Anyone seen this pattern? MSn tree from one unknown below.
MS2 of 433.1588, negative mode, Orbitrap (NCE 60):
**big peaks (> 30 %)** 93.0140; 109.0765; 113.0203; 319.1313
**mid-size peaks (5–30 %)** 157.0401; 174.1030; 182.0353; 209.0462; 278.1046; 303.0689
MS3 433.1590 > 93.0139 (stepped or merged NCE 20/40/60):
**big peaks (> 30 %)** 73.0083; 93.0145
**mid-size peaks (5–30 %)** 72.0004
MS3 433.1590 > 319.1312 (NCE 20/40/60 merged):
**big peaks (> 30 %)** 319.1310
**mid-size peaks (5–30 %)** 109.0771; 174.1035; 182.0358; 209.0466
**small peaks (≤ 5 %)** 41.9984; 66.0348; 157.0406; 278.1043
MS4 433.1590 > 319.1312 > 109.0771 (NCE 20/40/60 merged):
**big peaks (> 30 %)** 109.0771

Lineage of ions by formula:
C23H19F2N6O- -(C17H17FN6O)-> C6H2F-
C23H19F2N6O- -(C6H4F2)-> C17H15N6O- -(C11H6N4O)-> C6H9N2-
1. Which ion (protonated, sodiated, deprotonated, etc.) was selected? [M-H]-
2. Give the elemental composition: C23H20F2N6O
3. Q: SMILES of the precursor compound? Cc1nn(-c2ccc(Nc3ccc(NC(=O)c4c(F)cccc4F)cc3)nn2)c(C)c1C
